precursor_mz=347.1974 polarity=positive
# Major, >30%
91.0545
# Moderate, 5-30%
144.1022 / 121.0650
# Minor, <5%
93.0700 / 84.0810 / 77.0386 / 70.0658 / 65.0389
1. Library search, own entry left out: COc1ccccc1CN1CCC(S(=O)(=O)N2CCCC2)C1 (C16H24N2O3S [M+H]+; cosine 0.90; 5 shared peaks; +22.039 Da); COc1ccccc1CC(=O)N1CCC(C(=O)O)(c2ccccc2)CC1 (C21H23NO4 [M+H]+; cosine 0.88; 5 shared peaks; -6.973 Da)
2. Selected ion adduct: [M+H]+
3. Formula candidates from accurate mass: C19H26N2O4 (+2.5 ppm), C16H30ClF3O2 (+4.3 ppm), C20H27FN2S (+6.4 ppm), C16H30N2O4S (-7.2 ppm), C19H29ClF2O (+7.6 ppm); 39 CHNOPSFCl formulas within 10 ppm
4. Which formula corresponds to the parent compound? C19H26N2O4
5. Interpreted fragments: 144.1022 C7H14NO2+; 121.0650 C8H9O+; 91.0545 C7H7+
6. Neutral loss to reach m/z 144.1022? C12H13NO2
7. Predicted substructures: alcohol, methoxy, tertiary amine, benzene ring, pyrrolidine
8. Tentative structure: COc1ccccc1COCC(O)CN1CCCC1c1cc(C)no1
9. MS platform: Bruker timsTOF Pro 2
10. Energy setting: 60 eV
11. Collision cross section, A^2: 176.0
